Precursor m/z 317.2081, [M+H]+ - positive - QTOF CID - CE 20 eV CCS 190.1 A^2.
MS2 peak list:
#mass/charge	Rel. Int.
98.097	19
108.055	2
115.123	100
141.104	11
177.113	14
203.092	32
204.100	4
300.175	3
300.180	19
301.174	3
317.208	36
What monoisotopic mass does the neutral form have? 316.2012. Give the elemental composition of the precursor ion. C16H25N6O+. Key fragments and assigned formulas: 203.092 C10H11N4O+, 115.123 C6H15N2+, 98.097 C6H12N+. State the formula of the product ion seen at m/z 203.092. C10H11N4O+. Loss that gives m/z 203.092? C6H14N2. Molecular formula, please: C16H24N6O. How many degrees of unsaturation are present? 8. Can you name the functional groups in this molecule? primary amine; urea; pyridine; piperidine. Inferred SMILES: CC(C)c1nnc2ccc(NC(=O)N3CCCCC3CN)cn12.
